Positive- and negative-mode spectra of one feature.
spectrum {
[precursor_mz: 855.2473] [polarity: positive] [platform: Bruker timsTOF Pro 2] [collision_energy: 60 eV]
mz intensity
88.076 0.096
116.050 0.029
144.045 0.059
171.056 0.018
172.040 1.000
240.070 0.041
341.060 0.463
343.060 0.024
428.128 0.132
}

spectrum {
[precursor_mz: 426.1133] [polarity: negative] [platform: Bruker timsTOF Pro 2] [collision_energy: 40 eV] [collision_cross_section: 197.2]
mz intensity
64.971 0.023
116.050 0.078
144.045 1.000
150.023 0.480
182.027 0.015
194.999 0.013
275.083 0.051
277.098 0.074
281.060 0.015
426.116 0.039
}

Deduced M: 427.1200 from 855.2473 as [2M+H]+; 427.1206 from 426.1133 as [M-H]-.
{"formula": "C21H21N3O5S", "fragments": "from the [M-H]- precursor, 277.098 C17H13N2O2-, 275.083 C17H11N2O2-, 150.023 C4H8NO3S-, 144.045 C9H6NO-, 116.050 C8H6N-", "smiles": "O=C(NCc1ccccc1S(=O)(=O)N1CCOCC1)c1cc(O)nc2ccccc12"}
